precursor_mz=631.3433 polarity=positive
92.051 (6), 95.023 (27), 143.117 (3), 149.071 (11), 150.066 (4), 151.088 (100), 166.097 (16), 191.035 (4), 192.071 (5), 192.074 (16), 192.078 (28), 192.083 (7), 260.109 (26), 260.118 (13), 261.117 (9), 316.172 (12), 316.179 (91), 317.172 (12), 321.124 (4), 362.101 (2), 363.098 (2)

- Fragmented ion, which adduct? [2M+H]+
- Elemental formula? C16H21N5O2
- Main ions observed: 192.078 C9H10N3O2+; 151.088 C8H11N2O+; 95.023 C4H3N2O+
- Best-matching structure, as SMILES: CC(C)Cn1cc(C(=O)N2CCc3c(ncn(C)c3=O)C2)cn1
- Instrument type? Bruker timsTOF Pro 2
- CE: 60 eV
